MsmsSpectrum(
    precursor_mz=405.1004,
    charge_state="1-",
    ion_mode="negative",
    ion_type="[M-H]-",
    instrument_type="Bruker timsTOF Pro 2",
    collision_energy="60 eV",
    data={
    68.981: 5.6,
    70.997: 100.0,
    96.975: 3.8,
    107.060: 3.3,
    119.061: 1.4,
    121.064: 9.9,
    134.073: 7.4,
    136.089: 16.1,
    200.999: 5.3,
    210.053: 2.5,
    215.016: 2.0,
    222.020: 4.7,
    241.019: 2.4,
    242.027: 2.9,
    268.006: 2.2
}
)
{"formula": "C19H17F3N4OS", "smiles": "Cn1nc2c(c1NC(=O)Cc1csc(-c3ccc(C(F)(F)F)cc3)n1)CCC2"}
